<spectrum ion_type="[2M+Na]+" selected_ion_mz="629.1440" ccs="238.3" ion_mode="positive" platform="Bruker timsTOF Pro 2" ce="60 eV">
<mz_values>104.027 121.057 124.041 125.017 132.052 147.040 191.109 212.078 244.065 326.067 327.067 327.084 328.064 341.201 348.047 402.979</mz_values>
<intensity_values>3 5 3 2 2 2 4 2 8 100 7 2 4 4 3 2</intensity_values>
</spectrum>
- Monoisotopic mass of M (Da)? 303.0777
- Neutral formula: C12H17NO6S
- Fragment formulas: 326.067 C12H17NNaO6S+, 244.065 C10H14NO4S+, 104.027 C7H4O+
- Report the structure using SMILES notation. S(=O)(=O)(c1cccc(OC)c1OC)N(C)CCC(=O)O
